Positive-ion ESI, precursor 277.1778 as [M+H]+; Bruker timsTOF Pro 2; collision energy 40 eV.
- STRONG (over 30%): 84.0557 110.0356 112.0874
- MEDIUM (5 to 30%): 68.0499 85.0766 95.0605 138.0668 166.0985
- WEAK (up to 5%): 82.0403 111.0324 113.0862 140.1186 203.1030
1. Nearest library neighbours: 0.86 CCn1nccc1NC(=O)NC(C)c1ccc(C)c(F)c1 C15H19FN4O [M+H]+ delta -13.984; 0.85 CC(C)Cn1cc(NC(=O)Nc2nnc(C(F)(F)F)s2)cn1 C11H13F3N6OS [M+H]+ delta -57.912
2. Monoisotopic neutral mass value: 276.1699
3. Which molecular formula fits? C13H20N6O
4. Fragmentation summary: 138.0668 C6H8N3O+; 112.0874 C5H10N3+; 110.0356 C4H4N3O+; 95.0605 C5H7N2+; 84.0557 C3H6N3+
5. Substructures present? urea, pyrazole
6. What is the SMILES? CCn1cc(NC(=O)Nc2ccnn2CC(C)C)cn1
